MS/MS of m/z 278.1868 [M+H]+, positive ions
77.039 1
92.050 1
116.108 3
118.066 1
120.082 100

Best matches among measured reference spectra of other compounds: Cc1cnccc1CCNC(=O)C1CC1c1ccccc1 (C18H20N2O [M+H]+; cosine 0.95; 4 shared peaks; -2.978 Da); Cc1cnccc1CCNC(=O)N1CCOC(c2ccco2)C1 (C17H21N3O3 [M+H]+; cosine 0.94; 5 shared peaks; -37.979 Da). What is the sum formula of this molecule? C15H23N3O2. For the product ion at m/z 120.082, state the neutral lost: C7H14N2O2. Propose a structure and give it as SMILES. CCC1CN(C(=O)NCCc2ccncc2C)CCO1. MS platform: Bruker timsTOF Pro 2. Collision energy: 40 eV. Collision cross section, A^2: 169.4.
